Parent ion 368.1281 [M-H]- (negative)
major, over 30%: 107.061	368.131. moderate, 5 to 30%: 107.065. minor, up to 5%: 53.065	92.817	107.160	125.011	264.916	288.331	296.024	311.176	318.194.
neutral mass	369.1356
candidate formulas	C19H20ClN5O (-0.7 ppm), C10H21FN7O5P (+7.6 ppm), C14H26ClFN3O3P (-8.3 ppm); 88 CHNOPSFCl formulas within 10 ppm
formula	C19H20ClN5O
fragments	107.061 C6H7N2-
smiles	CC(C)c1c(NC(=O)c2c[nH]nc2C2CC2)cnn1-c1ccc(Cl)cc1
instrument	Bruker timsTOF Pro 2
collision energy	stepped 20/40/60 eV
ccs	206.2
